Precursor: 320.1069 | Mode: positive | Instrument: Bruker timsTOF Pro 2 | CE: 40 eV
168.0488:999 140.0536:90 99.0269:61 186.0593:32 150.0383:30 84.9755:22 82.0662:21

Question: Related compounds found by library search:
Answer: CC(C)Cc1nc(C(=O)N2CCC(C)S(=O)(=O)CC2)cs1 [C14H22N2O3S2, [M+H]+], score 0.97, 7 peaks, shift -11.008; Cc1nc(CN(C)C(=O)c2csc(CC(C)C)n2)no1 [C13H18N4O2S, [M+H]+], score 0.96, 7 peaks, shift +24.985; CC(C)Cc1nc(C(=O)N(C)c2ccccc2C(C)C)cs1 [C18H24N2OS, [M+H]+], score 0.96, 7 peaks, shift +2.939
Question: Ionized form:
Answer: [M+H]+
Question: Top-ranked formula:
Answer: C15H17N3O3S
Question: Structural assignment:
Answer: CC(C)Cc1nc(C(=O)N(C)c2ccc([N+](=O)[O-])cc2)cs1
